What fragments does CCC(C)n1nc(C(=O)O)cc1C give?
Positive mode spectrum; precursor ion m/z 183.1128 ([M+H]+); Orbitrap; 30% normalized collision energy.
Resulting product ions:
peak_list <- data.frame(moz = c(57.0696, 83.0600, 97.0757, 109.0394, 127.0499, 141.0656, 155.0814, 165.1022, 183.1128),
  i = c(0.38, 0.07, 0.06, 0.34, 1.00, 0.06, 0.03, 0.04, 0.49),
  ion = c("C4H9+", "C4H7N2+", "C5H9N2+", "C5H5N2O+", "C5H7N2O2+", "C6H9N2O2+", "C7H11N2O2+", "C9H13N2O+", "C9H15N2O2+"))
